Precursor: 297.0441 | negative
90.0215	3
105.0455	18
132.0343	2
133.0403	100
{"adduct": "[M-H]-", "formula": "C14H10N4O2S", "fragments": "133.0403 C7H5N2O-; 105.0455 C6H5N2-", "smiles": "Cc1ccn(Cc2nc(-c3ccsc3)no2)c(=O)c1C#N", "name": "4-methyl-2-oxo-1-{[3-(thiophen-3-yl)-1,2,4-oxadiazol-5-yl]methyl}-1,2-dihydropyridine-3-carbonitrile", "instrument": "Bruker timsTOF Pro 2", "collision_energy": "60 eV", "ccs": "168.3"}
